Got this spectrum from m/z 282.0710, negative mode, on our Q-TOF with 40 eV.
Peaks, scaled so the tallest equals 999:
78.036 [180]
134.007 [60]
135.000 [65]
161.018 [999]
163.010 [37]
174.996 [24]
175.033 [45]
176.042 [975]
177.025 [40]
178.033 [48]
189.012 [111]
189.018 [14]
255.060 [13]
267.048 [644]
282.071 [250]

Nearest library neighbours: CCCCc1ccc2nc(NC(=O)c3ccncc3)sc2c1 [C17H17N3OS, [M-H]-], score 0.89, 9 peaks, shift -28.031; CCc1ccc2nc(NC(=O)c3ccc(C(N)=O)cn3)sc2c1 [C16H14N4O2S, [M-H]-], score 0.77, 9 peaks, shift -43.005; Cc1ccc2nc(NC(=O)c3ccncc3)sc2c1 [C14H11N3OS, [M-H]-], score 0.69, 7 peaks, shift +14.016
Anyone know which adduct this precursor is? [M-H]-
Candidate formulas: C15H13N3OS (+1.2 ppm), C9H15F2N3O3S (-6.9 ppm), C7H12ClF2N7O (+8.1 ppm); 34 CHNOPSFCl formulas within 10 ppm
MolecularFormula: C15H13N3OS
Formula, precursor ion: C15H12N3OS-
What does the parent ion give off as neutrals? CH3 (a methyl radical) to 267.048
Rings/DBs: 11
Canonical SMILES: CCc1ccc2nc(NC(=O)c3ccncc3)sc2c1
